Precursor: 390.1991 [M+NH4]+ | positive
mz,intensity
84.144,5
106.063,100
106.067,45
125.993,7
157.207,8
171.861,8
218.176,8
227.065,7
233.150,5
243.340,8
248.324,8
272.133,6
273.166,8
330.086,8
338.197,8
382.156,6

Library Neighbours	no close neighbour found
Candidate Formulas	C13H24ClF3N6O (+0.1 ppm), C21H22F2N2O2 (+0.9 ppm), C17H34Cl2O2S (-1.0 ppm), C16H25F5N2S (-1.6 ppm), C24H24N2S (-2.0 ppm); 82 CHNOPSFCl formulas within 10 ppm
Formula	C21H22F2N2O2
Fragments	106.063 C7H8N+
Smiles	C1CCC(C(=O)NCc2ccc(NC(C)=O)cc2)(c2cc(F)cc(F)c2)C1
Name	1-(3,5-difluorophenyl)-N-[(4-acetamidophenyl)methyl]cyclopentane-1-carboxamide
Instrument	Bruker timsTOF Pro 2
Collision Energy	20/40/60 eV combined
Ccs	267.1
